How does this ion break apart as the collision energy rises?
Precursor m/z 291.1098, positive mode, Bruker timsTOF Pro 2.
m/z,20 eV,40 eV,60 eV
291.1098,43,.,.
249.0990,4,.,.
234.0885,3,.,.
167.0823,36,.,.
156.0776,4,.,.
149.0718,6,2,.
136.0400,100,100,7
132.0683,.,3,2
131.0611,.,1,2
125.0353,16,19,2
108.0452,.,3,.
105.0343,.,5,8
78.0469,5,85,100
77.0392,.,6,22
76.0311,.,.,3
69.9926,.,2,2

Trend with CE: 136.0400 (C7H6NO2+) dominant early, 78.0469 (C6H6+) dominant late.
State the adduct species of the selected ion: [M+H]+. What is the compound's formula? C13H14N4O4. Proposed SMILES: Cc1cc(NC(=O)N(C)Cc2ccccc2[N+](=O)[O-])no1.
